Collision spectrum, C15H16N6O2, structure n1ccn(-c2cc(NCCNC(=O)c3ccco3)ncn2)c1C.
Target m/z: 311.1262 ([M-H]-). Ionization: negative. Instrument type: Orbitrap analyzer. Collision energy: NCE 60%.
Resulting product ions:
Large [>30%]: 174.0775 41.9980 [CNO-]. Medium [5-30%]: 65.0140 [C3HN2-].
